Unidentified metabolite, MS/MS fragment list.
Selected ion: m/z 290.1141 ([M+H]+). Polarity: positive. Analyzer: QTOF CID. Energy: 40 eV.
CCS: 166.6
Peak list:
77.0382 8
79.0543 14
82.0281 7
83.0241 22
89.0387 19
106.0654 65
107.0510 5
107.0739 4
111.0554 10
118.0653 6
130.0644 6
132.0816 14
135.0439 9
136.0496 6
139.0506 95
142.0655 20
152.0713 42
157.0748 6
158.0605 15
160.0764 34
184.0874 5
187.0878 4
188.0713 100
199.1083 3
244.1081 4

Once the [M+H]+ adduct is accounted for, M = 290.1141 - 1.0073 = 289.1068 Da.
There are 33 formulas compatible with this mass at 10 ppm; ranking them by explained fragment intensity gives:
C14H15N3O4 +2.0 ppm, 99%
C8H16N7O3P +5.5 ppm, 99%
C12H12FN7O -6.6 ppm, 97%
C9H16ClN7O2 +4.9 ppm, 93%
Equal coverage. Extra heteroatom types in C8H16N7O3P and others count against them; C14H15N3O4 stands (+2.0 ppm, RDBE 9).
Assigned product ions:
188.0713 C11H10NO2+, loss of C3H6N2O2
160.0764 C10H10NO+, loss of C4H6N2O3
158.0605 C10H8NO+, loss of C4H8N2O3
152.0713 C8H10NO2+, loss of C6H6N2O2
142.0655 C10H8N+, loss of C4H8N2O4
139.0506 C6H7N2O2+, loss of C8H9NO2
106.0654 C7H8N+, loss of C7H8N2O4
89.0387 C7H5+, loss of C7H11N3O4
83.0241 C3H3N2O+, loss of C11H13NO3
Observed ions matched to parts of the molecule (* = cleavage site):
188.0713 *CCC(=O)Nc1cccc(CC(*)=O)c1
160.0764 *CCC(=O)Nc1cccc(C*)c1
158.0605 *CCC(=O)Nc1cccc(C*)c1
152.0713 *Nc1cccc(CC(=O)O)c1
The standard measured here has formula C14H15N3O4 and structure Cc1noc(CCC(=O)Nc2cccc(CC(=O)O)c2)n1.
